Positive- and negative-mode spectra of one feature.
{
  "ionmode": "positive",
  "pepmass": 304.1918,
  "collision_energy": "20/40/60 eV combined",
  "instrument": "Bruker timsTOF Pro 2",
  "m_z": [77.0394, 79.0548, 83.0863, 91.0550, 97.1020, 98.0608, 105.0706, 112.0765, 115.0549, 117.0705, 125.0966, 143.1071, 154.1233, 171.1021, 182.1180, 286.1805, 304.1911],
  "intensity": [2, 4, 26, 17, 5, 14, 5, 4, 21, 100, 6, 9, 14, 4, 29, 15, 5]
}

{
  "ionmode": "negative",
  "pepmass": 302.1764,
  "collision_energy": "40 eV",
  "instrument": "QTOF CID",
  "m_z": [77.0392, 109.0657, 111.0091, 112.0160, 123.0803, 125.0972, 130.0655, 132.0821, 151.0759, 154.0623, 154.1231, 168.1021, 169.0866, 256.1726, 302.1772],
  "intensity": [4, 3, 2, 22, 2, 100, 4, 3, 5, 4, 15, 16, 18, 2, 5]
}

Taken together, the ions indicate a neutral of 303.1845 from 304.1918 as [M+H]+, 303.1837 from 302.1764 as [M-H]-.
{"formula": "C18H25NO3", "fragments": "from the [M-H]- precursor, 169.0866 C9H13O3-, 168.1021 C9H14NO2-, 154.1231 C9H16NO-, 125.0972 C8H13O-, 112.0160 C5H4O3-", "name": "3,5-dimethyl-3-(2-phenylazetidine-1-carbonyl)hexanoic acid", "smiles": "C1CC(c2ccccc2)N1C(=O)C(C)(CC(=O)O)CC(C)C"}
